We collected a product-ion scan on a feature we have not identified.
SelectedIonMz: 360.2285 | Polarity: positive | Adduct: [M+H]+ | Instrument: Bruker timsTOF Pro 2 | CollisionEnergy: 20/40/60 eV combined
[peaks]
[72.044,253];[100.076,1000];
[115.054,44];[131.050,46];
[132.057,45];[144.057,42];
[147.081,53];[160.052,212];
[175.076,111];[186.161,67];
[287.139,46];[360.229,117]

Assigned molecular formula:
C20H29N3O3
Candidate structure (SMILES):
CCN(CC)C(=O)N1CCN(C(=O)C2CC2c2cccc(OC)c2)CC1
